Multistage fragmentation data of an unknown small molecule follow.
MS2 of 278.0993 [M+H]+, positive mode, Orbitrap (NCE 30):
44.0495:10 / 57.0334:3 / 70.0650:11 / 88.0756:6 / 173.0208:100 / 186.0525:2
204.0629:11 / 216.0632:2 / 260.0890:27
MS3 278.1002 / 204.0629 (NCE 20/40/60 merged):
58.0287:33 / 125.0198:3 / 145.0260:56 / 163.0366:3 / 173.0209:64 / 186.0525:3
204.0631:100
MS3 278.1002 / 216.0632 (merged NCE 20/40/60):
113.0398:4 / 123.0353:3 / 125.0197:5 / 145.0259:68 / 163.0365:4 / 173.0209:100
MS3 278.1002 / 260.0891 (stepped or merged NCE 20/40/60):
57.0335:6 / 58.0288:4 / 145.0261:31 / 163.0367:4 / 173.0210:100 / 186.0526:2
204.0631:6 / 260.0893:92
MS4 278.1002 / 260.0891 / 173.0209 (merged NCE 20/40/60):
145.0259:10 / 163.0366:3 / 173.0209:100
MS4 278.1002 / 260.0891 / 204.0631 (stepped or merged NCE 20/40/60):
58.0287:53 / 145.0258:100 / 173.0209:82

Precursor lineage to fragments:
C12H15F3NO3+, minus C3H6O2 gives C9H9F3NO+
C12H15F3NO3+, minus C2H6O2 gives C10H9F3NO+
C12H15F3NO3+, minus H2O gives C12H13F3NO2+, minus C4H9NO gives C8H4F3O+
C12H15F3NO3+, minus H2O gives C12H13F3NO2+, minus C3H4O gives C9H9F3NO+
1. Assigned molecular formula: C12H14F3NO3
2. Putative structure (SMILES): CN(CC(O)CO)C(=O)c1ccc(C(F)F)c(F)c1
